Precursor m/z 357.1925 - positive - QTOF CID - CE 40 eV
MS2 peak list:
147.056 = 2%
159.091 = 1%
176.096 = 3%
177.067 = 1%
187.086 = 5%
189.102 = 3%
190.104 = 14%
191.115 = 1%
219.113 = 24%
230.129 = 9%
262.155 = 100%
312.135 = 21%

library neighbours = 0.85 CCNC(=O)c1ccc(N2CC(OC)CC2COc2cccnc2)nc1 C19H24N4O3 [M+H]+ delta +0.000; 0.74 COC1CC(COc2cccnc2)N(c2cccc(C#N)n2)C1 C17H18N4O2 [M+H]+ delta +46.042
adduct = [M+H]+
candidate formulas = C19H24N4O3 (+1.1 ppm), C9H22F6N8 (-5.4 ppm), C19H27ClF2N2 (+6.0 ppm); 52 CHNOPSFCl formulas within 10 ppm
formula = C19H24N4O3
smiles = COC1CC(COc2cccnc2)N(c2ccc(C(=O)N(C)C)cn2)C1
